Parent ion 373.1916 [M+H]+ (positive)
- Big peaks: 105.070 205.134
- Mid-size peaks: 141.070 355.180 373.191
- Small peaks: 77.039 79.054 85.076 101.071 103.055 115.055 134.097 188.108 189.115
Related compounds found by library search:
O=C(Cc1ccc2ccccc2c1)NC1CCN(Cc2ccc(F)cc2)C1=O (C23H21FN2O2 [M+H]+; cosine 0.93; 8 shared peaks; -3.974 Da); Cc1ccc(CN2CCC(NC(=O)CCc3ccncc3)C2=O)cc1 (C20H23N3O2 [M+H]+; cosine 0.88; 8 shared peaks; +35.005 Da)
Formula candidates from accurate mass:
C17H29F4O2P (+0.5 ppm), C24H24N2O2 (+1.5 ppm), C18H29ClN2O4 (+7.4 ppm), C20H20N8 (+8.7 ppm), C14H28N8S2 (-9.4 ppm); 70 CHNOPSFCl formulas within 10 ppm
What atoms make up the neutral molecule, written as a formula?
C24H24N2O2
Give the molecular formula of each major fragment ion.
205.134 C12H17N2O+, 141.070 C11H9+, 105.070 C8H9+
Diagnostic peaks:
77.039 = phenyl
Which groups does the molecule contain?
amide; lactam; benzene ring
What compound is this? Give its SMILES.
Cc1ccc(CN2CCC(NC(=O)Cc3ccc4ccccc4c3)C2=O)cc1
Instrument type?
Bruker timsTOF Pro 2
Energy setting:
20/40/60 eV combined
Collision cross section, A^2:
197.8
